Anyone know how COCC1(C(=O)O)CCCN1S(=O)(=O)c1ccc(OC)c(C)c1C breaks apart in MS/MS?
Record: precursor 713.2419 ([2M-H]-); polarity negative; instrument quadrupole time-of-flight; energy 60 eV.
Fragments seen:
135.0819:9 169.0324:3 183.0114:5 184.0203:2 198.0354:18 199.0437:100 280.1017:18
